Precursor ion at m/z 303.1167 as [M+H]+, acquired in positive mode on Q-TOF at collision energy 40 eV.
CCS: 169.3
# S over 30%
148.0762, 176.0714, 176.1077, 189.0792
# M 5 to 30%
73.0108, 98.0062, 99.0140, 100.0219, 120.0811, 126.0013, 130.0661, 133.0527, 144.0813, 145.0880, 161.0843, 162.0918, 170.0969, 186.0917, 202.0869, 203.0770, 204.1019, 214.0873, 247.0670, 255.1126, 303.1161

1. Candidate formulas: C16H18N2O2S (+1.7 ppm), C14H20FO4P (+3.6 ppm), C8H23ClN6S2 (-6.6 ppm); 49 CHNOPSFCl formulas within 10 ppm
2. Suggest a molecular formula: C16H18N2O2S
3. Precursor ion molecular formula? C16H19N2O2S+
4. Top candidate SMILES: COc1ccc(C)c2c1N(C(=O)c1cnc(C)s1)CCC2
